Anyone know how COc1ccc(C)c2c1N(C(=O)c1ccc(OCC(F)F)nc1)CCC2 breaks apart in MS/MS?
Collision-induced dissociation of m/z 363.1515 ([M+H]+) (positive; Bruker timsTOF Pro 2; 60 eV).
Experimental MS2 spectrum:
strong (>30%): 122.024 159.049 162.092
medium (5-30%): 94.029 95.037 117.070 145.065 147.068 158.041 186.036 235.087 238.110
